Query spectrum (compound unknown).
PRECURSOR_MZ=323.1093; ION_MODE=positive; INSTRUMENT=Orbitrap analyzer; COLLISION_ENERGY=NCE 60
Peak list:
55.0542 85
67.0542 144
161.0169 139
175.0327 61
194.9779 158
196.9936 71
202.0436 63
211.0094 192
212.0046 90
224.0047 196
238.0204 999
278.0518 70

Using [M+H]+, the arithmetic 323.1093 - 1.0073 gives 322.1020 Da for M.
Entry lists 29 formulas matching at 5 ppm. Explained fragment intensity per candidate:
C15H19ClN4S +0.4 ppm, 100%
C8H18F3N4O4P +0.8 ppm, 100%
C14H21Cl2FN2O +1.6 ppm, 97%
Fragment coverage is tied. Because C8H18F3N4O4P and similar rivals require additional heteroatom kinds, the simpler C15H19ClN4S is chosen (+0.4 ppm; RDBE 8).
With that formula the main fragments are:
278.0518 C13H13ClN3S+, loss of C2H7N
238.0204 C10H9ClN3S+, loss of C5H11N
224.0047 C9H7ClN3S+, loss of C6H13N
212.0046 C8H7ClN3S+, loss of C7H13N
196.9936 C8H6ClN2S+, loss of C7H14N2
194.9779 C8H4ClN2S+, loss of C7H16N2
161.0169 C8H5N2S+, loss of C7H15ClN2
67.0542 C5H7+, loss of C10H13ClN4S
55.0542 C4H7+, loss of C11H13ClN4S
Interpreted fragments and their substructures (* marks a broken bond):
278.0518 *C1CCCN(c2ccc(-c3ccc(Cl)s3)nn2)C1
212.0046 *N(*)c1ccc(-c2ccc(Cl)s2)nn1
196.9936 *c1ccc(-c2ccc(Cl)s2)nn1
194.9779 *c1ccc(-c2ccc(Cl)s2)nn1
Our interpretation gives 1-{1-[6-(5-chlorothiophen-2-yl)pyridazin-3-yl]piperidin-3-yl}ethan-1-amine (C15H19ClN4S): CC(N)C1CCCN(c2ccc(-c3ccc(Cl)s3)nn2)C1
